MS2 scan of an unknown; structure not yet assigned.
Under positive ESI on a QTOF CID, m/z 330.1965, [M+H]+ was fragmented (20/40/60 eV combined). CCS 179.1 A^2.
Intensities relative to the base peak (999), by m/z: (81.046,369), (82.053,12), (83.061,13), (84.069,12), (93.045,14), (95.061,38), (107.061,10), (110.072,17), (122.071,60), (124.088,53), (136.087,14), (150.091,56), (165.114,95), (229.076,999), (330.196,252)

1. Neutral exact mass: 329.1885
2. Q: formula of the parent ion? C14H28N5O2S+
3. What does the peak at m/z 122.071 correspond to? C6H8N3+
4. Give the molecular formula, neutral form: C14H27N5O2S
5. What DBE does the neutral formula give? 4
6. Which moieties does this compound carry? tertiary amine; sulfonamide; piperazine; pyrazole
7. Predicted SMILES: CCCN(CCC)S(=O)(=O)N1CCN(Cc2ccn[nH]2)CC1
